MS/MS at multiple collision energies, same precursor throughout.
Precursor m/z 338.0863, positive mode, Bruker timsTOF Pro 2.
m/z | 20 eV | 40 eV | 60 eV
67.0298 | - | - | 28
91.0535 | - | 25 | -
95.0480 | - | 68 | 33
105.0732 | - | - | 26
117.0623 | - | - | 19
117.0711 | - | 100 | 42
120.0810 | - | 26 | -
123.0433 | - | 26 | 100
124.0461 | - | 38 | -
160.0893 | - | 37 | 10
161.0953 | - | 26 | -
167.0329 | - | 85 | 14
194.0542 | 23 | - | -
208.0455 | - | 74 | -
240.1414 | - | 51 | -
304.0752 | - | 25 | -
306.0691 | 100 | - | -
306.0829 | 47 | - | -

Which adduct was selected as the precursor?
[M+H]+
Assign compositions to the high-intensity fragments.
120.0810 C8H10N+, 91.0535 C7H7+
Molecular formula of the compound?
C16H16FNO4S
Name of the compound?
3-(3-fluoro-2-methylbenzenesulfonamido)-2-phenylpropanoic acid
Inferred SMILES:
Cc1c(F)cccc1S(=O)(=O)NCC(C(=O)O)c1ccccc1
